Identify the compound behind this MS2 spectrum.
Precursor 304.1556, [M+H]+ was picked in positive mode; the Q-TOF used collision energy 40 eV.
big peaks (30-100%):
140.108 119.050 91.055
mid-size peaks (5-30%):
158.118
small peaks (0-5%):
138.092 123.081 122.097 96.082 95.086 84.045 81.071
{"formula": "C17H21NO4", "groups": "carboxylic acid; amide; benzene ring; piperidine", "smiles": "O=C(O)CCC1CCCCN1C(=O)C1COc2ccccc21"}
